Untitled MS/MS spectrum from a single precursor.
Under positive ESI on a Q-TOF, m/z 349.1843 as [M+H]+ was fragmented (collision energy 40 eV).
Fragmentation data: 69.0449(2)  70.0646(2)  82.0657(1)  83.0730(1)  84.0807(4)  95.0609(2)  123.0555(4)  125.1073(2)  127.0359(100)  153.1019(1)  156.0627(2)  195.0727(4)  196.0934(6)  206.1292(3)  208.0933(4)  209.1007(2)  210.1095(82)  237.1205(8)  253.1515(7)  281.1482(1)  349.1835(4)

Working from [M+H]+: M = 349.1843 - 1.0073 = 348.1770 Da.
Elemental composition C18H22F2N4O (+2.5 ppm, RDBE 9), picked from 42 formulas within 10 ppm.
Observed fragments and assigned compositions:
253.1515 C14H19F2N2+, loss of C4H4N2O
237.1205 C13H15F2N2+, loss of C5H8N2O
210.1095 C12H14F2N+, loss of C6H9N3O
208.0933 C12H12F2N+, loss of C6H11N3O
196.0934 C11H12F2N+, loss of C7H11N3O
195.0727 C10H9F2N2+, loss of C8H14N2O
127.0359 C7H5F2+, loss of C11H18N4O
123.0555 C6H7N2O+, loss of C12H16F2N2
84.0807 C5H10N+, loss of C13H13F2N3O; tetrahydropyridinium (piperidine type)
Parts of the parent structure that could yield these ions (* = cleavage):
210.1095 *C1CCCN(Cc2c(F)cccc2F)C1
208.0933 *C1CCCN(Cc2c(F)cccc2F)C1
196.0934 *CCCN(C*)Cc1c(F)cccc1F
127.0359 *Cc1c(F)cccc1F
Assigned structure CC(C(=O)NC1CCCN(Cc2c(F)cccc2F)C1)n1ccnc1; molecular formula C18H22F2N4O.
